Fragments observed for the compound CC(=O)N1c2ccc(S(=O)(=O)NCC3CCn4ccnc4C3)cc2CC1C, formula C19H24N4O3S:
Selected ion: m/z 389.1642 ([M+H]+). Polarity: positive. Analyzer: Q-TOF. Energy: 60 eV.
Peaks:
strong (>30%): 121.0765 132.0814 148.0763 174.0919
medium (5-30%): 105.0703 117.0579 131.0736 135.0921 146.0968 152.1186 180.0485
weak (<5%): 83.0602
